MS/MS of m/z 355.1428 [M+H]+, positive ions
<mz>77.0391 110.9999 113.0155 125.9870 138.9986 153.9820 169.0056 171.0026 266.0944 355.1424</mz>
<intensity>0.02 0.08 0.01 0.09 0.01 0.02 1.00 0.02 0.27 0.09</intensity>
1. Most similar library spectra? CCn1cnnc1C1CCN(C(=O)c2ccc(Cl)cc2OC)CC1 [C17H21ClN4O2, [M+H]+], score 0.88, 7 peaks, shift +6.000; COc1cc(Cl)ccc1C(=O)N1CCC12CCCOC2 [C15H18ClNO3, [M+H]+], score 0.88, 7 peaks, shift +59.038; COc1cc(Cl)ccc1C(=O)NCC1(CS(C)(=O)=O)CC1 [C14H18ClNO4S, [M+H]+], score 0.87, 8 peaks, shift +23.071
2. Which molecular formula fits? C17H23ClN2O4
3. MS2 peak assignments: 266.0944 C14H17ClNO2+; 169.0056 C8H6ClO2+; 125.9870 C6H3ClO+; 110.9999 C6H4Cl+
4. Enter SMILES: COc1cc(Cl)ccc1C(=O)N1CCCC(N(C)CC(=O)O)CC1
5. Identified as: 2-{[1-(4-chloro-2-methoxybenzoyl)azepan-4-yl](methyl)amino}acetic acid
6. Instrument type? Bruker timsTOF Pro 2
7. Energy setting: 20/40/60 eV combined
8. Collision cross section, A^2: 180.3
